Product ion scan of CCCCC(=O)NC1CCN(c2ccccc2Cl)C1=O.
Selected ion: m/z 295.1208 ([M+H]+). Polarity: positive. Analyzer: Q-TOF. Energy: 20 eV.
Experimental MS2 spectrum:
Big peaks (> 30 %): 211.0640 [C10H12ClN2O+]
Mid-size peaks (5–30 %): 140.0270 [C7H7ClN+]; 194.0377 [C10H9ClNO+]; 277.1108 [C15H18ClN2O+]
Small peaks (≤ 5 %): 295.1214 [C15H20ClN2O2+]
CCS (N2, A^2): 169.3
